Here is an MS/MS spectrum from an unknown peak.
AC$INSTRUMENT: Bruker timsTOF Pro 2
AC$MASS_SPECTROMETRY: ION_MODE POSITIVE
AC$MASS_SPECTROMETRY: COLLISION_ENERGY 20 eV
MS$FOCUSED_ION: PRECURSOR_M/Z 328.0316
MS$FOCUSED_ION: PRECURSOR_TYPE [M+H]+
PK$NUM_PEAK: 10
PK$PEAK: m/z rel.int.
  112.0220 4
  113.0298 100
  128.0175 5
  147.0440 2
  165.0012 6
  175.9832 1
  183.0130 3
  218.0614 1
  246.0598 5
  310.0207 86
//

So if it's [M+H]+, the molecule itself is 328.0316 - 1.0073 = 327.0243 Da.
Taking C13H13NO5S2 from the 91 candidates at 10 ppm (+2.5 ppm error, RDBE 8).
Fragment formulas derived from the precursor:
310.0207 C13H12NO4S2+, loss of water (H2O)
165.0012 C8H5O2S+, loss of C5H9NO3S
113.0298 C5H7NS+, loss of C8H7O5S
112.0220 C5H6NS+, loss of C8H8O5S
Substructures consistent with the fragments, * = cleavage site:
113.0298 *Nc1cscc1C
112.0220 *Nc1cscc1C
This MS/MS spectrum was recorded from Cc1cc(C(=O)O)c(O)c(S(=O)(=O)Nc2cscc2C)c1, which has the formula C13H13NO5S2.
